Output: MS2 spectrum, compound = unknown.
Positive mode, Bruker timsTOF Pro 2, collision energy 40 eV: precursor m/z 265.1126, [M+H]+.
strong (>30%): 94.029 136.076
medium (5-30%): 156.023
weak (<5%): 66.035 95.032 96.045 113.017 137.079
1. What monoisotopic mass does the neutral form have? 264.1045
2. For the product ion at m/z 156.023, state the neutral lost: C7H11N
3. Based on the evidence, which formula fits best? C12H16N4OS
4. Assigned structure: CCc1nnc(NC(=O)c2cccn2C(C)C)s1
